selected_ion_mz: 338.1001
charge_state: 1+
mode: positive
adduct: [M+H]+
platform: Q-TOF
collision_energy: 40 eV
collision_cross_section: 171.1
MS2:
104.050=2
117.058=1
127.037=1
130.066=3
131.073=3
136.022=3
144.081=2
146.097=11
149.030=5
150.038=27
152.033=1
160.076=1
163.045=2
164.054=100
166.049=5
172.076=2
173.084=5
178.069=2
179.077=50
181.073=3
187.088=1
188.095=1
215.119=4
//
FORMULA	C15H19N3O2S2
SMILES	Cc1nc(S(=O)(=O)N2c3ccccc3SC(C)C2C)cn1C
